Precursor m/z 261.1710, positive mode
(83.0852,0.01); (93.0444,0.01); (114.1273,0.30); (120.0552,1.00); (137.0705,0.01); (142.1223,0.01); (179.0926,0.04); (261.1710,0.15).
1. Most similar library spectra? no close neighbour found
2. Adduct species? [M+H]+
3. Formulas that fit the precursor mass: C14H20N4O (0.0 ppm), C14H28S2 (+1.8 ppm), C11H21FN4O2 (-4.3 ppm)
4. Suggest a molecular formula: C14H20N4O
5. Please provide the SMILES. CN(C(=O)C1NCc2ncncc21)C1CCCCC1
6. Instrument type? Orbitrap ID-X
7. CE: 20% (normalized)
